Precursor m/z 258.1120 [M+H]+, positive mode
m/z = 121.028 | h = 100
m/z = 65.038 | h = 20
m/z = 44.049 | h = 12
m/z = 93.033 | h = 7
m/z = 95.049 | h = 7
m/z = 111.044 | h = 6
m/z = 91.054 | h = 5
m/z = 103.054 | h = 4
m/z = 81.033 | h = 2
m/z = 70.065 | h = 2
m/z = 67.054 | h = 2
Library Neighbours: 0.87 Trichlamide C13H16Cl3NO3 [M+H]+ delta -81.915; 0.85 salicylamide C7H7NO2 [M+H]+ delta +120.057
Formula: C15H15NO3
Precursor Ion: C15H16NO3+
Fragments: 121.028 C7H5O2+, 95.049 C6H7O+, 93.033 C6H5O+, 65.038 C5H5+, 44.049 C2H6N+
Smiles: O=C(c1ccccc1O)N1CCC(c2ccco2)C1
Instrument: Orbitrap ID-X
Collision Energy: 60% (normalized)
